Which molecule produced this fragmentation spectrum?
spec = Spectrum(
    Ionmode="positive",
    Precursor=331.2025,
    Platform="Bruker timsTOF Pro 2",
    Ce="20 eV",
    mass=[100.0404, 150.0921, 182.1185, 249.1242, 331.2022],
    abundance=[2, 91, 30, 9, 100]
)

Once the [M+H]+ adduct is accounted for, M = 331.2025 - 1.0073 = 330.1952 Da.
We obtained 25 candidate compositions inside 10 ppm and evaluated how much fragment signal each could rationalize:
C12H26N8OS +0.6 ppm, 98%
C19H26N2O3 +2.7 ppm, 100%
C13H27N6O2P +5.8 ppm, 100%
C12H23FN8O2 +7.3 ppm, 100%
Candidate C19H26N2O3 preferred (+2.7 ppm, RDBE 8); candidates such as C13H27N6O2P achieve the same coverage only with more heteroatom kinds.
Identify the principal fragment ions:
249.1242 C13H17N2O3+, loss of C6H10
182.1185 C10H16NO2+, loss of C9H11NO
150.0921 C9H12NO+, loss of C10H15NO2
Structural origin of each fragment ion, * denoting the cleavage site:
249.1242 *NC(=O)C1CC(=O)N(c2ccc(OCC)cc2)C1
182.1185 *C(=O)CC(*)C(=O)NC1CCCCC1
150.0921 *CN(*)c1ccc(OCC)cc1
Formula C19H26N2O3 - structure CCOc1ccc(N2CC(C(=O)NC3CCCCC3)CC2=O)cc1.
